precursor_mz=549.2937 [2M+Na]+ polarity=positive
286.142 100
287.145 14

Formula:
C15H21NO3
Ion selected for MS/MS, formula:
C30H42N2NaO6+
MS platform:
Bruker timsTOF Pro 2
Collision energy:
40 eV
CCS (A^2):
238.8
